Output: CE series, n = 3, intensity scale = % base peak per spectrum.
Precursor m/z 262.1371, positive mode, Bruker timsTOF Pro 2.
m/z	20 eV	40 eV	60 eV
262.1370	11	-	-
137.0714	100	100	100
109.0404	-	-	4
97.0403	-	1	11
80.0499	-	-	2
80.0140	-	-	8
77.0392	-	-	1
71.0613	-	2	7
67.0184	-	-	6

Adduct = [M+H]+
Formula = C11H17F2N3O2
Smiles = CC(O)(CNCc1cc2n(n1)CCCO2)C(F)F
